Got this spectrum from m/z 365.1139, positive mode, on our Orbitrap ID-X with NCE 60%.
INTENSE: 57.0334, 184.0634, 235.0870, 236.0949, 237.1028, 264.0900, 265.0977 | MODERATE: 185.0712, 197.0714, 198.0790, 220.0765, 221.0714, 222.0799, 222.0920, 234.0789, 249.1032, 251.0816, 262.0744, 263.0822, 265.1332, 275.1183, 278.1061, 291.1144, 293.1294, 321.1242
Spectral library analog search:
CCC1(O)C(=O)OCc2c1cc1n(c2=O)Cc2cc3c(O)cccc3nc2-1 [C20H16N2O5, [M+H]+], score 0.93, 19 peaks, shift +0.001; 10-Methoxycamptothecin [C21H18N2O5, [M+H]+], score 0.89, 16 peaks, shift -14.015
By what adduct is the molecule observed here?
[M+H]+
What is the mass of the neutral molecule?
364.1059
Which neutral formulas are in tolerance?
C21H20N2S2 (-0.5 ppm), C20H16N2O5 (+1.9 ppm), C23H15F3O (-2.4 ppm); 63 CHNOPSFCl formulas within 5 ppm
What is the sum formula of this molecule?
C20H16N2O5
Count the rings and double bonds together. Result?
14
Is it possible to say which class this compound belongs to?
Alkaloids and derivatives / Camptothecins
State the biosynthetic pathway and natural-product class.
Alkaloids; Tryptophan alkaloids; Pyrroloquinoline alkaloids
What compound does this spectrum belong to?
10-Hydroxycamptothecin
Identify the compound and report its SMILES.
CCC1(O)C(=O)OCc2c1cc1n(c2=O)Cc2cc3cc(O)ccc3nc2-1
